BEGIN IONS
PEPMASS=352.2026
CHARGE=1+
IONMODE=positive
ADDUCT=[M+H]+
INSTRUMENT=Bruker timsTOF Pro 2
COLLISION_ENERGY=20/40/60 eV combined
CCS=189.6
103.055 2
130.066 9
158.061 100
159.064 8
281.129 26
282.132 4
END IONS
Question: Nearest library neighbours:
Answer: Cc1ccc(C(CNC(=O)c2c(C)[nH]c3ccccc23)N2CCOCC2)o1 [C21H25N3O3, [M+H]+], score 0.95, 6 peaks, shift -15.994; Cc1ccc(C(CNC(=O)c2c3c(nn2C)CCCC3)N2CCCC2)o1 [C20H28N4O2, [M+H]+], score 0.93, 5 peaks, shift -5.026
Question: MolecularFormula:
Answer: C21H25N3O2
Question: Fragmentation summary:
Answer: 281.129 C17H17N2O2+, 158.061 C10H8NO+, 130.066 C9H8N+
Question: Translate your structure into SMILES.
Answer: o1c(C)ccc1C(CNC(=O)c1cn(C)c2ccccc12)N1CCCC1
Question: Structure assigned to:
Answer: 1-methyl-N-[2-(5-methylfuran-2-yl)-2-(pyrrolidin-1-yl)ethyl]-1H-indole-3-carboxamide
